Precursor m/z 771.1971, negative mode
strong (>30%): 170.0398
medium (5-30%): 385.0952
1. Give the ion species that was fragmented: [2M-H]-
2. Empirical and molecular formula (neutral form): C16H17F3N4O2S
3. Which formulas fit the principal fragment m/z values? 385.0952 C16H16F3N4O2S-, 170.0398 C6H8N3OS-
4. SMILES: CC(NC(=O)Nc1nnc(C2CCCO2)s1)c1cccc(C(F)(F)F)c1
5. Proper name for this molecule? 3-[5-(oxolan-2-yl)-1,3,4-thiadiazol-2-yl]-1-{1-[3-(trifluoromethyl)phenyl]ethyl}urea
6. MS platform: Bruker timsTOF Pro 2
7. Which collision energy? 60 eV
8. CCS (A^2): 281.1
